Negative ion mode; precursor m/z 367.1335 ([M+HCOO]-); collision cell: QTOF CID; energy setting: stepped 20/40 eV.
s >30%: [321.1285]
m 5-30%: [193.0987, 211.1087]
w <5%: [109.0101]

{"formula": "C16H22N2O3S", "fragments": "321.1285 C16H21N2O3S-; 211.1087 C10H15N2O3-; 193.0987 C10H13N2O2-; 109.0101 C6H5S-", "neutral_losses": "CH2O2 (formic acid from the adduct) to 321.1285", "smiles": "O=C(CCCNC(=O)C1CC1)NCC1OCCc2sccc21"}
